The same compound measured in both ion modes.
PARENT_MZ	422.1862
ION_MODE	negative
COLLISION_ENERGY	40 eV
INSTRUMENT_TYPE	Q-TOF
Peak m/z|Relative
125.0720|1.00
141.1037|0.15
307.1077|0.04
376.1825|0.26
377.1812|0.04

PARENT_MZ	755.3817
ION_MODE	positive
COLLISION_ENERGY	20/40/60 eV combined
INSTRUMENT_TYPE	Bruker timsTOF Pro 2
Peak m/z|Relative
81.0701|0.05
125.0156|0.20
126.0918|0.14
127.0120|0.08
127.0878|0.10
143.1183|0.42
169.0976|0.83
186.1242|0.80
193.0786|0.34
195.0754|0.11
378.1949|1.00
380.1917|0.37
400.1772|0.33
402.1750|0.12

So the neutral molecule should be 377.1880 from 422.1862 as [M+HCOO]-; 377.1872 from 755.3817 as [2M+H]+.
Question: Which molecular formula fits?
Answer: C20H28ClN3O2
Question: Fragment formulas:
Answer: from the [2M+H]+ precursor, 378.1949 C20H29ClN3O2+, 193.0786 C12H14Cl+, 186.1242 C8H16N3O2+, 169.0976 C8H13N2O2+, 143.1183 C7H15N2O+
Question: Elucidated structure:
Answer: CC(=O)N1CCC(NC(=O)NC(c2cccc(Cl)c2)C2CCCC2)CC1
